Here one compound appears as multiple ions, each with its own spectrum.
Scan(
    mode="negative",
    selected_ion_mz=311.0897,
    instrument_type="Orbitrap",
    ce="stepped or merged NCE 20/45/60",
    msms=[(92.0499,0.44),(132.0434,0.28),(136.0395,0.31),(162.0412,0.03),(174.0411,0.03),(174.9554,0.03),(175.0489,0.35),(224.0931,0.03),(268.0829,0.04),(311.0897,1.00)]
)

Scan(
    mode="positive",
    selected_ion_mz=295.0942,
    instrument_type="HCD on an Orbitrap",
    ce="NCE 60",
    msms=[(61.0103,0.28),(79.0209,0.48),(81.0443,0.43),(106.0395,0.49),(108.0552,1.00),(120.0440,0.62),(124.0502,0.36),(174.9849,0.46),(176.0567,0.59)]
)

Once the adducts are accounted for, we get 312.0970 from 311.0897 as [M-H]-, 312.0975 from 295.0942 as [M+H-H2O]+.
Question: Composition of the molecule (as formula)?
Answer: C14H12N6O3
Question: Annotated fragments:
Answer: from the [M-H]- precursor, 268.0829 C13H10N5O2-, 175.0489 C7H5N5O-, 136.0395 C7H6NO2-, 132.0434 C6H4N4-, 92.0499 C6H6N-
Question: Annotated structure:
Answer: Nc1nc(=O)c2nc(CNc3ccc(C(=O)O)cc3)cnc2[nH]1
